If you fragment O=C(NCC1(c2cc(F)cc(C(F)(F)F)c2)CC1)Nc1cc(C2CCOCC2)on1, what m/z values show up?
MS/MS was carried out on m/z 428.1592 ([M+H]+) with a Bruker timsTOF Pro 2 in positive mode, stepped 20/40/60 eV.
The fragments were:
169.0981 | 30
177.0366 | 45
195.0775 | 38 = C9H11N2O3+
212.1039 | 74 = C9H14N3O3+
217.0644 | 41
234.0908 | 25
428.1598 | 100 = C20H22F4N3O3+
